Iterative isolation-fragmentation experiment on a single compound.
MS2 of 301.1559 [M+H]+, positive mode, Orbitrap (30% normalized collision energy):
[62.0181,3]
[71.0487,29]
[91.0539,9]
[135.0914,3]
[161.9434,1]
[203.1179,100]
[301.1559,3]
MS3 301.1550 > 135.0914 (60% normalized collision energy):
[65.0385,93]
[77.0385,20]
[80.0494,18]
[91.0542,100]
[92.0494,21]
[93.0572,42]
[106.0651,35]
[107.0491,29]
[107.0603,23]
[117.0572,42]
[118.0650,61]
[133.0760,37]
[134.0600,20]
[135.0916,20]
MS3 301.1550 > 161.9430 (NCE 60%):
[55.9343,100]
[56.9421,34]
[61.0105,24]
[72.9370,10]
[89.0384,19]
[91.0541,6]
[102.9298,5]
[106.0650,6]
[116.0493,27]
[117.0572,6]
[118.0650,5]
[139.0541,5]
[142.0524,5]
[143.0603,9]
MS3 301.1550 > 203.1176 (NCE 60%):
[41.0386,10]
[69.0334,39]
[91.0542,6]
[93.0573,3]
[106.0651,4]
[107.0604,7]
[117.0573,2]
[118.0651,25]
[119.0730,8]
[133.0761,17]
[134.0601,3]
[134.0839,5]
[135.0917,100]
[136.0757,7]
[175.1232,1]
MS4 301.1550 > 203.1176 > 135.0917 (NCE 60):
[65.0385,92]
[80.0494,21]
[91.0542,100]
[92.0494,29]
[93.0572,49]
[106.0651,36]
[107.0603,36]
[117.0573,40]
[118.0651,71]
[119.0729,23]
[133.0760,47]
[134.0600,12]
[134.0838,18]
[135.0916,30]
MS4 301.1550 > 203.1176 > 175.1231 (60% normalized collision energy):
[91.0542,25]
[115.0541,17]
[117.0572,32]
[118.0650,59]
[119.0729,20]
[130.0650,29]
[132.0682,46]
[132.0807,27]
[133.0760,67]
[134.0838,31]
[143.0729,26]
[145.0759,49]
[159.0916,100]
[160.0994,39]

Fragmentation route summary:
C17H21N2O3+ -(C9H10O3)-> C8H11N2+
C17H21N2O3+ -(C5H6O2)-> C12H15N2O+ -(C4H4O)-> C8H11N2+
C17H21N2O3+ -(C5H6O2)-> C12H15N2O+ -(CO)-> C11H15N2+
1. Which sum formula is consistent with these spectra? C17H20N2O3
2. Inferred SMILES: C(=O)(C1CCCO1)N1CCc2ccc(NC(=O)C3CC3)cc21
